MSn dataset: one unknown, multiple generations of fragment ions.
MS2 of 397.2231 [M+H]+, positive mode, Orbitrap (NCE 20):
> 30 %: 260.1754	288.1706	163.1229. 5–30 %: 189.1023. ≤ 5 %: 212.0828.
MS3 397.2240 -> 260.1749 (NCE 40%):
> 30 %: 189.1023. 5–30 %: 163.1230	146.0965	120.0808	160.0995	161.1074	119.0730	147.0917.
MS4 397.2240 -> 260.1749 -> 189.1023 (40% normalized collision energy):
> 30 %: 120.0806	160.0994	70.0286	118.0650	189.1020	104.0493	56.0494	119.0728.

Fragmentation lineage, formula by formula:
C22H29N4O3+ -(C7H7NO2)-> C15H22N3O+ -(C4H9N)-> C11H13N2O+
{"formula": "C22H28N4O3", "smiles": "CC(C)C(NC(=O)N1CCN(c2ccccc2)CC1)C(=O)Nc1ccc(O)cc1"}
